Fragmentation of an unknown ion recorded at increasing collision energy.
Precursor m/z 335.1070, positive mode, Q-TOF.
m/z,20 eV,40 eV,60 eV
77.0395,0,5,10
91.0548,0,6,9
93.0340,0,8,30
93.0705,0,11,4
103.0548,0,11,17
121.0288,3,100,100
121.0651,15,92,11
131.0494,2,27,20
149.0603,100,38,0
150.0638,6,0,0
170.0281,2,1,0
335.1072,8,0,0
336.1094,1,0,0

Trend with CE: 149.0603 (C9H9O2+) dominant early, 121.0288 (C7H5O2+) dominant late.
{"adduct": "[M+H]+", "formula": "C16H18N2O4S", "smiles": "CCOC(=O)c1csc(CNC(=O)c2ccccc2OCC)n1"}
